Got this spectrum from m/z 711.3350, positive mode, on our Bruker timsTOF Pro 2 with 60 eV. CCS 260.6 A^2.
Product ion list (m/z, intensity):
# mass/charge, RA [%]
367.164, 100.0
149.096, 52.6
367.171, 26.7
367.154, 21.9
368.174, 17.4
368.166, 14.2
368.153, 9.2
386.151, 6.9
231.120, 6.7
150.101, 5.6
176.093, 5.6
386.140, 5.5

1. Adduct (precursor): [2M+Na]+
2. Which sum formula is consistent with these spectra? C19H24N2O4
3. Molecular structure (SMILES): c1cc(C(=O)NC(C)C(=O)N(C)Cc2cc(C)c(OC)c(C)c2)co1
